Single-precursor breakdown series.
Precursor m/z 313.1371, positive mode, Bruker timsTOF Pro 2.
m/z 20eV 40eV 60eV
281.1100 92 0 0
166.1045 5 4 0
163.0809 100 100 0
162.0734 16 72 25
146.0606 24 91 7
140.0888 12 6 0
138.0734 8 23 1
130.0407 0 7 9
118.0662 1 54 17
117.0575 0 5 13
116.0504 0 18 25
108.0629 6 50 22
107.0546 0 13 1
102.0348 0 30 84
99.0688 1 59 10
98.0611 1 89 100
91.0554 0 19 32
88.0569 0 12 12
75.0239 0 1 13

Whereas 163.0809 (C7H11F2NO+) is the most intense fragment under gentle conditions, 98.0611 (C5H8NO+) prevails under harsh ones.
- Precursor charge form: [M+H]+
- What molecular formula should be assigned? C15H18F2N2O3
- Translate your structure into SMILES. COCCN(CC(F)F)C(=O)C(C)Oc1cccc(C#N)c1
- Exam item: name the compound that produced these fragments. 2-(3-cyanophenoxy)-N-(2,2-difluoroethyl)-N-(2-methoxyethyl)propanamide
